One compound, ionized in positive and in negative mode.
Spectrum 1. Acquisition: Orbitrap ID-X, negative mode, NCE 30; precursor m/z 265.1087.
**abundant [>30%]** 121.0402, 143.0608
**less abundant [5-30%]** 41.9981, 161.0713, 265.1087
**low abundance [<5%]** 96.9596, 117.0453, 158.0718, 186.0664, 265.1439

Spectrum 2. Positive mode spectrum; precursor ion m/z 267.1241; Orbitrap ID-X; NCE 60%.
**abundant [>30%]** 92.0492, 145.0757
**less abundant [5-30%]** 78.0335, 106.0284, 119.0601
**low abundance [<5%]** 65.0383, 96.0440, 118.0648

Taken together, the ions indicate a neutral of 266.1160 from 265.1087 as [M-H]-, 266.1168 from 267.1241 as [M+H]+.
Formula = C15H14N4O
Fragments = from the [M-H]- precursor, 143.0608 C9H7N2-, 121.0402 C6H5N2O-, 117.0453 C7H5N2-, 41.9981 CNO-
Smiles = CC(NC(=O)c1cccnc1)c1nc2ccccc2[nH]1
